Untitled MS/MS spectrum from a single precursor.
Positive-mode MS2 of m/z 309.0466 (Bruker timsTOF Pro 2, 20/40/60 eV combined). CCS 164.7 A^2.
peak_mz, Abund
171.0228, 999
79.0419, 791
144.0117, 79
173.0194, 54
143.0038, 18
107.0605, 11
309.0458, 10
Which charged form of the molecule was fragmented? [M+H]+
Determine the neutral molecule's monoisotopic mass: 308.0386
Best-matching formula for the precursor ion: C14H14ClN2O2S+
Interpreted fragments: 144.0117 C5H6NO2S+; 79.0419 C5H5N+
How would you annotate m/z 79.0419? C5H5N+
Interpret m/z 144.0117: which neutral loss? C9H8ClN
Q: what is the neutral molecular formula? C14H13ClN2O2S
RDBE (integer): 9
Groups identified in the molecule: sulfonamide; benzene ring; pyridine; aryl chloride
Give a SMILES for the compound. O=S(=O)(c1cccnc1)N1CCC1c1ccc(Cl)cc1
